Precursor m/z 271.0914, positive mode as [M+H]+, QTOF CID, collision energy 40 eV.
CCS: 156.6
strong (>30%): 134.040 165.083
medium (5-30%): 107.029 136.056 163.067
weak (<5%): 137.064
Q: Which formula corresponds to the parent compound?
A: C12H15FN2O2S
Q: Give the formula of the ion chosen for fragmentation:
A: C12H16FN2O2S+
Q: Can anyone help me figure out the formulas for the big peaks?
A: 165.083 C9H10FN2+; 163.067 C9H8FN2+; 136.056 C8H7FN+; 134.040 C8H5FN+; 107.029 C7H4F+
Q: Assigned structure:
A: c1(CN(C)S(=O)(=O)CCC)ccc(F)cc1C#N
